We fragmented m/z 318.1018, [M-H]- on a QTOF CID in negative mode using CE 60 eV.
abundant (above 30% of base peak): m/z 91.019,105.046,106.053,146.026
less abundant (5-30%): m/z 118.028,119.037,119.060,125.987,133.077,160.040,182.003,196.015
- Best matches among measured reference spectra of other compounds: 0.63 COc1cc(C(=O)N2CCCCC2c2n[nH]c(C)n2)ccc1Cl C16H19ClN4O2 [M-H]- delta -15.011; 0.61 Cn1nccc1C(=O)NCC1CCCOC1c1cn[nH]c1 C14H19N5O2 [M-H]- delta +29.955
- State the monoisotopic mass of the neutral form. 319.1088
- What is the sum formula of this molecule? C16H18ClN3O2
- State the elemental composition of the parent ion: C16H17ClN3O2-
- Can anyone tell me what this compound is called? 1-(4-chloro-3-methoxybenzoyl)-2-(1H-pyrazol-4-yl)piperidine
- Any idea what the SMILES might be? COc1cc(C(=O)N2CCCCC2c2cn[nH]c2)ccc1Cl
